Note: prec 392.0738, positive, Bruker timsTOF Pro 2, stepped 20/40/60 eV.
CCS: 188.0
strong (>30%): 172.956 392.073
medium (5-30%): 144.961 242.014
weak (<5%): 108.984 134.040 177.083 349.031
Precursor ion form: [M+H]+
Proposed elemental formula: C19H16Cl2FN3O
Please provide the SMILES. N#Cc1c(F)cccc1CN1CCN(C(=O)c2c(Cl)cccc2Cl)CC1
Name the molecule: 2-{[4-(2,6-dichlorobenzoyl)piperazin-1-yl]methyl}-6-fluorobenzonitrile
